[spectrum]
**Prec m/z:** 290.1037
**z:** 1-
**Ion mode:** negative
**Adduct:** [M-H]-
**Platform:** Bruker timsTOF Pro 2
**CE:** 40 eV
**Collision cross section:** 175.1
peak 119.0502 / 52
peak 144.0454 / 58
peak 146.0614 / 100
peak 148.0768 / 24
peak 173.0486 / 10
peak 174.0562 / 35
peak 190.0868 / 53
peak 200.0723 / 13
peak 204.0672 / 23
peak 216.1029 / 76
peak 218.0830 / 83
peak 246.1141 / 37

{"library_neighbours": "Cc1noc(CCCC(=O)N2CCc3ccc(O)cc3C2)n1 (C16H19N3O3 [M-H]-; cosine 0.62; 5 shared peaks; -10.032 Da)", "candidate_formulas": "C15H17NO5 (+1.0 ppm), C13H19F2NO2S (+1.8 ppm), C13H22FNOS2 (-5.9 ppm); 27 CHNOPSFCl formulas within 10 ppm", "formula": "C15H17NO5", "fragments": "246.1141 C14H16NO3-; 218.0830 C12H12NO3-; 216.1029 C13H14NO2-; 190.0868 C11H12NO2-; 174.0562 C10H8NO2-; 146.0614 C9H8NO-; 144.0454 C9H6NO-; 119.0502 C8H7O-", "neutral_losses": "CO2 (carbon dioxide) to 246.1141", "groups": "carboxylic acid, amide, benzene ring", "smiles": "N(C(=O)C1CCCO1)C(C(=O)O)c1ccc2c(c1)CCO2"}
